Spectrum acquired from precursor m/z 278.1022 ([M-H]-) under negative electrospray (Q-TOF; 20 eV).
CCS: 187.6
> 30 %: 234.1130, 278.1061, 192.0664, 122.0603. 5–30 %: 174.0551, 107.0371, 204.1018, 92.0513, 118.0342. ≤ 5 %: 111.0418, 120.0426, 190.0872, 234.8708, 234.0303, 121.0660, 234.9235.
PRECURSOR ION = C14H16NO5-
FRAGMENTS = 234.1130 C13H16NO3-, 204.1018 C12H14NO2-, 192.0664 C10H10NO3-, 174.0551 C10H8NO2-, 122.0603 C7H8NO-
NEUTRAL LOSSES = CO2 (carbon dioxide) to 234.1130
FORMULA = C14H17NO5
GROUPS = carboxylic acid; amide; methoxy; benzene ring
SMILES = COc1cc(NC(=O)C2CCC(C)O2)ccc1C(=O)O
NAME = 2-methoxy-4-(5-methyloxolane-2-amido)benzoic acid
